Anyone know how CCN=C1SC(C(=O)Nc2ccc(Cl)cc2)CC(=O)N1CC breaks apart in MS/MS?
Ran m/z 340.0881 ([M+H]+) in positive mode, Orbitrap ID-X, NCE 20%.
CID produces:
340.0879, Intensität 100 = C15H19ClN3O2S+
213.0690, Intensität 26 = C9H13N2O2S+
133.0790, Intensität 26 = C5H13N2S+
185.0740, Intensität 15 = C8H13N2OS+
185.0377, Intensität 6 = C7H9N2O2S+
46.0649, Intensität 3 = C2H8N+
208.0159, Intensität 2 = C10H7ClNO2+
